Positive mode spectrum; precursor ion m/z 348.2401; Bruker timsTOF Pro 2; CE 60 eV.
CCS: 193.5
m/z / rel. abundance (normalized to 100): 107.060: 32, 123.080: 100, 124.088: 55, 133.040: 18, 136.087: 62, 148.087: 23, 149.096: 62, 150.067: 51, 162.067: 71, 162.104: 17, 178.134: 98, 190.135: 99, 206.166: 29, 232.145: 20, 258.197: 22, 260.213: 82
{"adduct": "[M+H]+", "formula": "C18H29N5O2", "fragments": "260.213 C16H26N3+, 206.166 C12H20N3+, 190.135 C11H16N3+, 178.134 C10H16N3+, 162.067 C8H8N3O+, 150.067 C7H8N3O+, 136.087 C7H10N3+, 107.060 C6H7N2+", "groups": "amide, urea, pyridine, piperidine", "smiles": "CCCC(NC(N)=O)C(=O)Nc1cnc(N2CCCCC2C)c(C)c1"}
